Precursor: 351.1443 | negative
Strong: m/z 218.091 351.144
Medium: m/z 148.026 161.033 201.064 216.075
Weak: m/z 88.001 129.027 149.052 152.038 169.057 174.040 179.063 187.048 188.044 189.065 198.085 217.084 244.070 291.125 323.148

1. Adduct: [M-H]-
2. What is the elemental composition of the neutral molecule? C17H19F3N4O
3. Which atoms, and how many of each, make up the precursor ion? C17H18F3N4O-
4. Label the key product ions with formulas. 218.091 C9H11F3N3-; 216.075 C9H9F3N3-; 201.064 C9H8F3N2-; 161.033 C6H4F3N2-; 148.026 C5H3F3N2-
5. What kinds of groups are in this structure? amide, pyridine, piperidine, imidazole, trifluoromethyl
6. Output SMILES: CCc1cccnc1C(=O)N1CCCC(c2ncc(C(F)(F)F)[nH]2)C1
7. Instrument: Bruker timsTOF Pro 2
8. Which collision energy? 40 eV
9. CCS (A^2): 177.3
